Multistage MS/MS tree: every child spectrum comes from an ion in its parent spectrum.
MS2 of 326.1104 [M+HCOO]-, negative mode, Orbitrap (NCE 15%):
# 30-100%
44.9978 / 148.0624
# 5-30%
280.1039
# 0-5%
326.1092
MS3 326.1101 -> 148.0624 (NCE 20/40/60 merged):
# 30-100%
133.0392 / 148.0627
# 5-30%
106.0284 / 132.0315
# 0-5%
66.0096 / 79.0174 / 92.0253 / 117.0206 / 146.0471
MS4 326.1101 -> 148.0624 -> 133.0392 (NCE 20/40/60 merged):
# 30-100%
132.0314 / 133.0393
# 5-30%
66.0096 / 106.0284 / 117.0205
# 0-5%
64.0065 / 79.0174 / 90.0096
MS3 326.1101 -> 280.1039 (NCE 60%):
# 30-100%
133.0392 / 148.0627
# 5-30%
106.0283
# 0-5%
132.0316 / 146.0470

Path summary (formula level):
C12H16N5O6- -(C6H10O6)-> C6H6N5- -(CH3)-> C5H3N5-
C12H16N5O6- -(CH2O2)-> C11H14N5O4-
{"formula": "C11H15N5O4", "class": "Nucleosides, nucleotides, and analogues / Purine nucleosides", "name": "N6-Methyladenosine", "smiles": "CNc1ncnc2c1ncn2C1OC(CO)C(O)C1O"}
